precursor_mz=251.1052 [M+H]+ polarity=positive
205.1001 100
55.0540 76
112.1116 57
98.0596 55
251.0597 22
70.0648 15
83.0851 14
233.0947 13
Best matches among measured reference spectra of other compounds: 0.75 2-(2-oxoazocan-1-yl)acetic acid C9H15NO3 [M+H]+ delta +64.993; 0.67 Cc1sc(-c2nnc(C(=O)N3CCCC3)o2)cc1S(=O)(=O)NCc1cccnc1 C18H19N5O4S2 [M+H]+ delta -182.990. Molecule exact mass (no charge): 250.0987. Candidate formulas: C12H15ClN4 (-2.4 ppm), C11H19ClO4 (+2.9 ppm), C9H18N2O4S (-3.2 ppm), C10H19O5P (+3.7 ppm), C13H10N6 (+4.9 ppm); 10 CHNOPSFCl formulas within 5 ppm. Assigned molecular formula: C9H18N2O4S. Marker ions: 70.0648 = pyrrolinium (proline/pyrrolidine immonium). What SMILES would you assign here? CNS(=O)(=O)N1CCC(C(=O)O)(C(C)C)C1. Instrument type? Orbitrap ID-X. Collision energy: stepped or merged NCE 20/30/60.
